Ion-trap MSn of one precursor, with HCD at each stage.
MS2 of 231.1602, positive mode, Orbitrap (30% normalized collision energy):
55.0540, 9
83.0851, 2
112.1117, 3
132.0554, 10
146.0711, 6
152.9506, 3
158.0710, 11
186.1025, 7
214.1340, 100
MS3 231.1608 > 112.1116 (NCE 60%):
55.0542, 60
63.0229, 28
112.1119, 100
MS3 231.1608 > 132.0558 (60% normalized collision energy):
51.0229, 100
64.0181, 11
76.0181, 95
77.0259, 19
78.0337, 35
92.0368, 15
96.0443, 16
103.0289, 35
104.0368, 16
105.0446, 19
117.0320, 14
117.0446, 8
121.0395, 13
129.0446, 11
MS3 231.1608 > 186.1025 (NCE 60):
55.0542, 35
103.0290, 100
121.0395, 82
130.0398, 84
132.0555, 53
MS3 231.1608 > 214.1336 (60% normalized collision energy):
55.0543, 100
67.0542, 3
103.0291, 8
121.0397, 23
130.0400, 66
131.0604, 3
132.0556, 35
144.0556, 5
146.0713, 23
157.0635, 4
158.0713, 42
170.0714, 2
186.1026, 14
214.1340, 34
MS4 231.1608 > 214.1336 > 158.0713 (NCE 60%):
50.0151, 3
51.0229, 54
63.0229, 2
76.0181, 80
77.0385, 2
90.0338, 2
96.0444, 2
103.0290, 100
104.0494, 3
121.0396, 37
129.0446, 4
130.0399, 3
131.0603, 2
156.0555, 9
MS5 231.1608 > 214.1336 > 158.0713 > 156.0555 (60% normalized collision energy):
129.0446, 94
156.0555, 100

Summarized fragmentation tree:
C13H19N4+ -(C6H5N3)-> C7H14N+
C13H19N4+ -(C6H13N)-> C7H6N3+
C13H19N4+ -(C2H7N)-> C11H12N3+
C13H19N4+ -(H3N)-> C13H16N3+ -(C4H8)-> C9H8N3+ -(H2)-> C9H6N3+
{"adduct": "[M+H]+", "formula": "C13H18N4", "smiles": "c1nc(C#N)ccc1N1CCC(CCN)CC1"}
